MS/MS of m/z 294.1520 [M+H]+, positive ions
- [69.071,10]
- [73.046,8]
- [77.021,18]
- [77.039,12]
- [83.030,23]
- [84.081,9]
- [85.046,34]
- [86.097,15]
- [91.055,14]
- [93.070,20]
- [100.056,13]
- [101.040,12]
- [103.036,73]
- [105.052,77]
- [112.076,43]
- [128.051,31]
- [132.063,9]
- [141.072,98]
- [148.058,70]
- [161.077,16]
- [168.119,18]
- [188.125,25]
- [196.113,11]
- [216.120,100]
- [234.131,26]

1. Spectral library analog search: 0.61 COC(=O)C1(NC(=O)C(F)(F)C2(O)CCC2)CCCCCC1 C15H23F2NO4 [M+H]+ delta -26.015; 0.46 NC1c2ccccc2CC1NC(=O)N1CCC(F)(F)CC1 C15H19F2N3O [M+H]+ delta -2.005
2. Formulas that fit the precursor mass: C13H21F2NO4 (+2.9 ppm), C13H25Cl2N3 (+7.4 ppm), C11H21ClFN5O (+9.7 ppm); 16 CHNOPSFCl formulas within 10 ppm
3. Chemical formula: C13H21F2NO4
4. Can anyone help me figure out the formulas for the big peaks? 216.120 C11H16F2NO+; 105.052 C5H7F2+; 103.036 C5H5F2+
5. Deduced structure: CCC(CC)(NC(=O)C(F)(F)C1(O)CCC1)C(=O)OC
6. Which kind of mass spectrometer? Bruker timsTOF Pro 2
7. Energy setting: 40 eV
8. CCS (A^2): 159.7
